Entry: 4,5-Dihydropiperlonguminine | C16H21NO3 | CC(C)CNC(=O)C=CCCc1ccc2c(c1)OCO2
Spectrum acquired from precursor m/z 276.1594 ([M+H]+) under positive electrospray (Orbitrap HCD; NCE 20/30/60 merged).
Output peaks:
135.0440 = 100 [C8H7O2+] / 276.1598 = 58 [C16H22NO3+] / 79.0542 = 7 [C6H7+] / 203.0703 = 6 [C12H11O3+] / 161.0596 = 4 [C10H9O2+] / 74.0962 = 4 [C4H12N+] / 57.0697 = 4 [C4H9+] / 95.0492 = 4 [C6H7O+] / 105.0336 = 3 [C7H5O+] / 86.0961 = 3 [C5H12N+]
